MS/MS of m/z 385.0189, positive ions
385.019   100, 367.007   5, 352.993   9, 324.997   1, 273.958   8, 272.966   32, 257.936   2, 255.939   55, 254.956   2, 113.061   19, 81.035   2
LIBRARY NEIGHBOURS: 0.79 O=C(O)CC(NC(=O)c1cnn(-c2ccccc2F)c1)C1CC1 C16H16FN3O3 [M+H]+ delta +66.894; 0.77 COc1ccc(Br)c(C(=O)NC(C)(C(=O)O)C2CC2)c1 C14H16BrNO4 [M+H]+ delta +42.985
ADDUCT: [M+H]+
FORMULA: C16H14Cl2N2O3S
SMILES: COC(=O)C1CC(NC(=O)c2csc(-c3c(Cl)cccc3Cl)n2)C1
INSTRUMENT: Bruker timsTOF Pro 2
COLLISION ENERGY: 20 eV
